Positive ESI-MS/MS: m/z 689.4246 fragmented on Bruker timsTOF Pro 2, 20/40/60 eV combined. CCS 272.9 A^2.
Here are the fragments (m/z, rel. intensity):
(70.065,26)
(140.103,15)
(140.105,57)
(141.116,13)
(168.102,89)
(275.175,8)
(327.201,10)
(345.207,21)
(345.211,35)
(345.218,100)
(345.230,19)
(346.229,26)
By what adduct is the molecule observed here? [2M+H]+
How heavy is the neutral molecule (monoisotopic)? 344.2100
Anyone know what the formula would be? C20H28N2O3
Product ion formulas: 345.218 C20H29N2O3+; 275.175 C16H23N2O2+; 168.102 C9H14NO2+; 140.105 C8H14NO+; 70.065 C4H8N+
Key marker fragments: 70.065 = pyrrolinium (proline/pyrrolidine immonium)
Connectivity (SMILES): CCCC(=O)N1CCCC1C(=O)N1CC(C)OC(c2ccccc2)C1
